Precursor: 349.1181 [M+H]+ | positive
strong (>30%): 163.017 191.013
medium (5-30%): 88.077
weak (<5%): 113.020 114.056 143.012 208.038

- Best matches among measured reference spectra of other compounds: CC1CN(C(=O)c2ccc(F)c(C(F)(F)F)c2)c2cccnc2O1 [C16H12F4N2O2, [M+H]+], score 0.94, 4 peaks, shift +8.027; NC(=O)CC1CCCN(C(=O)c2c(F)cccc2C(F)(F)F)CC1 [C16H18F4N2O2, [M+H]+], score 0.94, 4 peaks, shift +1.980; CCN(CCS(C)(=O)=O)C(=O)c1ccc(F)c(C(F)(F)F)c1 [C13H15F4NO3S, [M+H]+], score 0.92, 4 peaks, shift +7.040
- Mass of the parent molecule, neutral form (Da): 348.1097
- Candidate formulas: C15H16F4N2O3 (+3.2 ppm), C12H21Cl2F3N4 (+3.7 ppm), C13H13F5N6 (-3.9 ppm); 99 CHNOPSFCl formulas within 10 ppm
- What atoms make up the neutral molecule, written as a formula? C15H16F4N2O3
- Structure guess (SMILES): C(CC(=O)N1CCOCC1)NC(=O)c1ccc(F)c(C(F)(F)F)c1
- Which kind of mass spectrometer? Bruker timsTOF Pro 2
- Energy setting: 60 eV
